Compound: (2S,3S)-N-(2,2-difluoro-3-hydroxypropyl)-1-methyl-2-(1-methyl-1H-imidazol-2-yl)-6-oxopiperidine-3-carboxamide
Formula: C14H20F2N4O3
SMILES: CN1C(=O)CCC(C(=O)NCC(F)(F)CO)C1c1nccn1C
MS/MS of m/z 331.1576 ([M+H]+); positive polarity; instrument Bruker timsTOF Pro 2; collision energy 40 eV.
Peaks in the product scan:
[83.061, 28](C4H7N2+) [112.076, 35](C6H10NO+) [133.077, 41](C8H9N2+) [135.092, 28](C8H11N2+) [161.071, 72](C9H9N2O+) [163.087, 53] [189.066, 100] [220.109, 40](C11H14N3O2+)
Collision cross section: 172.2
